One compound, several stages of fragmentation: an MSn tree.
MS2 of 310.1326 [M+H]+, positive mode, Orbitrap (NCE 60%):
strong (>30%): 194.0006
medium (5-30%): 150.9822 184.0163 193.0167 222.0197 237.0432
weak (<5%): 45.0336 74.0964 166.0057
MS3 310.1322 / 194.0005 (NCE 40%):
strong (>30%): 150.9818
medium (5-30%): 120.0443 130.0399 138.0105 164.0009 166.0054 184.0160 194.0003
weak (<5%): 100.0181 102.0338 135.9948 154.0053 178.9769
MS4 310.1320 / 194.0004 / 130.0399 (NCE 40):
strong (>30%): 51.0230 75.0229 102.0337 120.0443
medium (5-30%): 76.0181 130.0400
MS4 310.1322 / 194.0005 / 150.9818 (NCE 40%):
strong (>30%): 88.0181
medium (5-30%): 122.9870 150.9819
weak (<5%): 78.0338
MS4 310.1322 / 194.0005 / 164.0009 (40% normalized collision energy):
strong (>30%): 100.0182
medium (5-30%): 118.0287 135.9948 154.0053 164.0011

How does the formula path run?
C15H21ClN3O2+, minus C6H16N2 gives C9H5ClNO2+, minus C2H3O gives C7H2ClNO+
{"formula": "C15H20ClN3O2", "smiles": "CCN(CC)CCNC(=O)c1cc(C#N)c(Cl)cc1OC"}
